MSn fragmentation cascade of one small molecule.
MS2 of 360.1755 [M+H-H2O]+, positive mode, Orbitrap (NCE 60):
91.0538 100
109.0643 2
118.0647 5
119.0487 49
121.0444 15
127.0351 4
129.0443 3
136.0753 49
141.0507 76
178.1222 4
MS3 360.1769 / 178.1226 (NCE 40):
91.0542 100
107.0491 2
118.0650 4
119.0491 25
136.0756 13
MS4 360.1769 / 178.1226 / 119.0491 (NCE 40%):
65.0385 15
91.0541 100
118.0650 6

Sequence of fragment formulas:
C21H24F2NO2+, minus C10H8F2O gives C11H16NO+, minus C3H9N gives C8H7O+
Candidate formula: C21H25F2NO3. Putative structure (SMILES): CC(C)Oc1ccc(C(O)CNC(=O)CC(C)c2ccc(F)cc2F)cc1.
